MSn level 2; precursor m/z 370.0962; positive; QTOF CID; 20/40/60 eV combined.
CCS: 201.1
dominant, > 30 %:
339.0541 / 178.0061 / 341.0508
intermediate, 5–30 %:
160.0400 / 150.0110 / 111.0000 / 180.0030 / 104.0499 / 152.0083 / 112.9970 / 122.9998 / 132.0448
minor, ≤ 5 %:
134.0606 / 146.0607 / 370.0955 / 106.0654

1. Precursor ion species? [M+H]+
2. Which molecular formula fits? C19H16ClN3O3
3. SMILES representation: c1(C(=O)NC)cccc(NC(=O)c2cc(-c3cccc(Cl)c3)no2)c1C
